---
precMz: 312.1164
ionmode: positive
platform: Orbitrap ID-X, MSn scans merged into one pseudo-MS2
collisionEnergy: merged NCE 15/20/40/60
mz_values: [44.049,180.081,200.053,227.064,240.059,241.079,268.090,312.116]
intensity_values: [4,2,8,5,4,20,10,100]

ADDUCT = [M+H]+
NEUTRAL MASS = 311.1092
FORMULA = C17H17N3OS
SMILES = Cc1sc2ncnc(N3CCOCC3)c2c1-c1ccccc1
